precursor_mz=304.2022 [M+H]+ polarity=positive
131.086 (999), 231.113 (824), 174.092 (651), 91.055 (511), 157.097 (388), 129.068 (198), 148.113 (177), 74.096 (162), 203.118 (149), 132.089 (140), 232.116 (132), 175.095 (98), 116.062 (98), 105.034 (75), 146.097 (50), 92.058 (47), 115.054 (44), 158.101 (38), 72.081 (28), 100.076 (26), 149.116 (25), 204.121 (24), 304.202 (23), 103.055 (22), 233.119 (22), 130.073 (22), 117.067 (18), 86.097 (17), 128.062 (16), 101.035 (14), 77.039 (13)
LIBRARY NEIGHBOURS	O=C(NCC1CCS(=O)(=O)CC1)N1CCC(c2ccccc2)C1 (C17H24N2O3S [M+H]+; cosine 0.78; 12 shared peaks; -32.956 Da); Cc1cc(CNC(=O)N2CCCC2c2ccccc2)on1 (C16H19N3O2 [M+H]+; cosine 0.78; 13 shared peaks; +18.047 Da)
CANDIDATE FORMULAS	C17H25N3O2 (+0.8 ppm), C14H26FN3O3 (-3.0 ppm), C16H30ClNO2 (-5.2 ppm), C10H22FN9O (+5.9 ppm), C15H24F3N3 (+8.9 ppm); 10 CHNOPSFCl formulas within 10 ppm
FORMULA	C17H25N3O2
FRAGMENTS	231.113 C13H15N2O2+; 174.092 C11H12NO+; 157.097 C7H13N2O2+; 148.113 C10H14N+; 131.086 C10H11+; 129.068 C10H9+; 91.055 C7H7+; 74.096 C4H12N+
SMILES	CCN(CC)C(=O)CNC(=O)N1CCC(c2ccccc2)C1
INSTRUMENT	Bruker timsTOF Pro 2
COLLISION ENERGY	stepped 20/40/60 eV
CCS	179.8
